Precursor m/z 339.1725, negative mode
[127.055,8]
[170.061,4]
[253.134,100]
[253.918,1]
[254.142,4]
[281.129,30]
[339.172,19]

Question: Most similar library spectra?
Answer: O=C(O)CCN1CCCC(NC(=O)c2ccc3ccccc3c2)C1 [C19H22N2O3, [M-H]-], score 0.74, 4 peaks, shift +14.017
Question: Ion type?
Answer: [M-H]-
Question: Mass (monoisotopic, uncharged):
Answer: 340.1787
Question: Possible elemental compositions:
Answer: C20H24N2O3 (+3.2 ppm), C15H30FO5P (-5.0 ppm), C13H21FN8O2 (+7.7 ppm); 40 CHNOPSFCl formulas within 10 ppm
Question: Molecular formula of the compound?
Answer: C20H24N2O3
Question: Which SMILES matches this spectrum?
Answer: CC(C)(O)C(=O)N1CCCC(NC(=O)c2ccc3ccccc3c2)C1
Question: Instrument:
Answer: Bruker timsTOF Pro 2
Question: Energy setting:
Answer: stepped 20/40/60 eV
Question: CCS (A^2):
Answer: 208.0
